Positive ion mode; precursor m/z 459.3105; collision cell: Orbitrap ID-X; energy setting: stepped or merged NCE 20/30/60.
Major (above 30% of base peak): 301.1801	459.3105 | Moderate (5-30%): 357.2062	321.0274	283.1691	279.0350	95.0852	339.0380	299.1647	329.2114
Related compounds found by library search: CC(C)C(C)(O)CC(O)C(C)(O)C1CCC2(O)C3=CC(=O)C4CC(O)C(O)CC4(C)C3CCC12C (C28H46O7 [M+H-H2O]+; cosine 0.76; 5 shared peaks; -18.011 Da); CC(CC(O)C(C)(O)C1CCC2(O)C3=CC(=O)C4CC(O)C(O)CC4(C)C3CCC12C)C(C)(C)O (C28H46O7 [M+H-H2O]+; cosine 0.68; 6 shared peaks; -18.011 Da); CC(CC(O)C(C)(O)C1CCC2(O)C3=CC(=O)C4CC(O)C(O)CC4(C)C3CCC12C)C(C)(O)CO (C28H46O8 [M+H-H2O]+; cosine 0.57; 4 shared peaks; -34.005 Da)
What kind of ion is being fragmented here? [M+H-H2O]+
Formula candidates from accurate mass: C28H44O6 (0.0 ppm), C26H46F2O3S (+0.5 ppm), C21H44N6O4S (-1.4 ppm), C23H44F4O5 (+2.7 ppm), C29H45FO2S (+2.9 ppm); 33 CHNOPSFCl formulas within 5 ppm
Top-ranked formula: C28H44O6
Proposed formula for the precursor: C28H43O5+
Annotated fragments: 357.2062 C22H29O4+, 301.1801 C19H25O3+, 283.1691 C19H23O2+
Assigned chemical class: Bile acids, alcohols and derivatives
Which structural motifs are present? ketone; alcohol; steroid-type tetracycle
SMILES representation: C=C(CC(O)C(C)(O)C1CCC2(O)C3=CC(=O)C4CC(O)C(O)CC4(C)C3CCC12C)C(C)C
Name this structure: Ergosta-7,24(28)-dien-6-one, 2,3,14,20,22-pentahydroxy-, (2beta,3beta,5beta,22R)-
